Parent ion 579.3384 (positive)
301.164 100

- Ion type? [2M+Na]+
- What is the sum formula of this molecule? C14H22N4O2
- Unsaturation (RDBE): 6
- MS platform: Bruker timsTOF Pro 2
- Energy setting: 40 eV
- CCS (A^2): 231.7
